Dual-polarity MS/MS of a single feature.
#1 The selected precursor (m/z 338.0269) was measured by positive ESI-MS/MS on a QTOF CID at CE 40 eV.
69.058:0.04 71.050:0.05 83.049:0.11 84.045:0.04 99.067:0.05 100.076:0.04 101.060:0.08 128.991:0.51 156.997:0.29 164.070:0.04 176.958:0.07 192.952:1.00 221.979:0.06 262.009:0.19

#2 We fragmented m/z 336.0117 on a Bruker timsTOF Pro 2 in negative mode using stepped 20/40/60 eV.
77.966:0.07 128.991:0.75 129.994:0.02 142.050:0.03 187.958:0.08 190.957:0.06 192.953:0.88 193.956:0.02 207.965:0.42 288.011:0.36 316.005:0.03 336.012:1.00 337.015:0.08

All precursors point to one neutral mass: 337.0196 from 338.0269 as [M+H]+; 337.0190 from 336.0117 as [M-H]-.
1. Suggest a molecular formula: C12H13ClFNO5S
2. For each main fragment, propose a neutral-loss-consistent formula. from the [M+H]+ precursor, 262.009 C10H10ClFNO2S+, 192.952 C6H3ClFO2S+, 128.991 C6H3ClF+, 101.060 C5H9O2+, 83.049 C5H7O+
3. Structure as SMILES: O=C(O)C(NS(=O)(=O)c1cccc(Cl)c1F)C1CCOC1
